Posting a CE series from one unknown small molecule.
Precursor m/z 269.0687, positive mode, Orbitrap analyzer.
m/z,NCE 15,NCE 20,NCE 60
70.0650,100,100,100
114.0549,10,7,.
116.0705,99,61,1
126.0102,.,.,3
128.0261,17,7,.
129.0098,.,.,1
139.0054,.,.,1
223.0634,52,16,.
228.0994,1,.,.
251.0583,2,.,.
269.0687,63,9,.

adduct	[M+H]+
fragments	223.0634 C11H12ClN2O+; 128.0261 C6H7ClN+; 116.0705 C5H10NO2+; 114.0549 C5H8NO2+; 70.0650 C4H8N+
formula	C12H13ClN2O3
smiles	O=C(O)C1CCCN1C(=O)Nc1cccc(Cl)c1
